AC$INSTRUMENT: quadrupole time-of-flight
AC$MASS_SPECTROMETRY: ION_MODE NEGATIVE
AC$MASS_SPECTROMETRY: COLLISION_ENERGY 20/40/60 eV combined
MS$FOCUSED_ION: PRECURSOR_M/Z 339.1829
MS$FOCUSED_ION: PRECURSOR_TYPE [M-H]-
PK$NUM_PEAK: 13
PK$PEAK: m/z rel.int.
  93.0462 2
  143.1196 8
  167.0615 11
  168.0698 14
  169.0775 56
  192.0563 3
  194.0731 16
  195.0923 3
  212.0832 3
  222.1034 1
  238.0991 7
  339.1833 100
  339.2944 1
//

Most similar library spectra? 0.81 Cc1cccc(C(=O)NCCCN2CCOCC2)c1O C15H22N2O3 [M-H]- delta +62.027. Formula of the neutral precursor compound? C19H24N4O2. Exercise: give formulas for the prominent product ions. 194.0731 C12H8N3-, 169.0775 C11H9N2-, 168.0698 C11H8N2-, 167.0615 C11H7N2-, 143.1196 C7H15N2O-. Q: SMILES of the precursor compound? CCC(C)NC(=O)C(C)NC(=O)c1ccc(Nc2ccncc2)cc1.
